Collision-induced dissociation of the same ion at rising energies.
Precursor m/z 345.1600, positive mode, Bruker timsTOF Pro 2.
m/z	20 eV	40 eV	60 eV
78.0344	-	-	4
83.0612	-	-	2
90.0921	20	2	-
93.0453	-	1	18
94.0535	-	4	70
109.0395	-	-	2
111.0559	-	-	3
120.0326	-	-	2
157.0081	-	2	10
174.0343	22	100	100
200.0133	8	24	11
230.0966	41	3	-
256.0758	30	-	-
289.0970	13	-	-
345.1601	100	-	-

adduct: [M+H]+
formula: C14H24N4O4S
smiles: CCC(CO)NC(=O)Nc1ccc(S(=O)(=O)NC(C)(C)C)cn1
